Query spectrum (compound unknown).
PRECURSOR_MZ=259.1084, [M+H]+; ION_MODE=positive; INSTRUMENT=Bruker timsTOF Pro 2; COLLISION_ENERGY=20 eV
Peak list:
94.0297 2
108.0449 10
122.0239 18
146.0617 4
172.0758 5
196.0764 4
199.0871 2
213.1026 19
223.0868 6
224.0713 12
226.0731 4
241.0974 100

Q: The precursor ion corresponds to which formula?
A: C14H15N2O3+
Q: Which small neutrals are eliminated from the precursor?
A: H2O (water) to 241.0974
Q: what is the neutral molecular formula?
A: C14H14N2O3
Q: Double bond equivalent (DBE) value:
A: 9
Q: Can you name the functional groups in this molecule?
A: amide, alcohol, benzene ring, pyridine
Q: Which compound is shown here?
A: N-[5-(hydroxymethyl)-2-methylphenyl]-2-oxo-1,2-dihydropyridine-4-carboxamide
Q: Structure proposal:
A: Cc1ccc(CO)cc1NC(=O)c1cc[nH]c(=O)c1
